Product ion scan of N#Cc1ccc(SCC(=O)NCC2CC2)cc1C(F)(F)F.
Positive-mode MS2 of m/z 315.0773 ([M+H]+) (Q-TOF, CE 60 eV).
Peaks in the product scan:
103.042 2
107.029 3
120.003 2
125.020 7
132.026 2
139.023 4
145.026 4
146.006 24
147.014 4
151.002 3
152.031 100
188.999 7
194.995 3
196.003 40
216.010 3
Collision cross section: 169.5
